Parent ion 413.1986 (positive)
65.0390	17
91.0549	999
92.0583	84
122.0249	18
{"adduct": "[M+H]+", "formula": "C25H24N4O2", "fragments": "91.0549 C7H7+", "diagnostic_ions": "91.0549 = benzyl/tropylium", "groups": "amide, benzene ring, pyridine, piperidine, imidazole", "smiles": "O=C(c1ccc(OCc2ccccc2)nc1)N1CCC(c2nc3ccccc3[nH]2)CC1", "instrument": "Bruker timsTOF Pro 2", "collision_energy": "60 eV", "ccs": "208.8"}
